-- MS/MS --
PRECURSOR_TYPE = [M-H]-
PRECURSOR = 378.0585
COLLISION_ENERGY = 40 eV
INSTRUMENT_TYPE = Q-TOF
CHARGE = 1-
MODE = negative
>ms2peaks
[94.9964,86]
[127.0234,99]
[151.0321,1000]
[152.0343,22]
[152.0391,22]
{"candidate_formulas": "C11H15ClF5N5S (+0.2 ppm), C18H18ClNO4S (+3.3 ppm), C13H18ClF4NO3S (+6.8 ppm), C10H17Cl2F2N5O4 (+8.5 ppm), C16H17ClF3NO2S (+9.8 ppm); 149 CHNOPSFCl formulas within 10 ppm", "formula": "C18H18ClNO4S", "precursor_ion": "C18H17ClNO4S-", "fragments": "151.0321 C9H8Cl-; 127.0234 C6H7OS-; 94.9964 C5H3S-", "smiles": "COCc1csc(C(=O)N2CC(C(=O)O)C(c3ccc(Cl)cc3)C2)c1"}
